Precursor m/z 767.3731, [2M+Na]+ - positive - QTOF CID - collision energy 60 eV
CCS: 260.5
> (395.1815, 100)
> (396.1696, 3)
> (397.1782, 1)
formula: C18H24N6O3
